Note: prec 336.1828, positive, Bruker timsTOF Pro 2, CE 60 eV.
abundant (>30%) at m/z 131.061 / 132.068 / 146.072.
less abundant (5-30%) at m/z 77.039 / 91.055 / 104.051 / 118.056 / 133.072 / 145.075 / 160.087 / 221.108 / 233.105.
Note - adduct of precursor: [M+H]+
What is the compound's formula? C19H21N5O
What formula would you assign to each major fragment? 104.051 C7H6N+; 91.055 C7H7+; 77.039 C6H5+
Predicted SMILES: O1CCCN(c2nnnn2-c2ccc(C)cc2)CC1c1ccccc1
Name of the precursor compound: 4-[1-(4-methylphenyl)-1H-1,2,3,4-tetrazol-5-yl]-2-phenyl-1,4-oxazepane
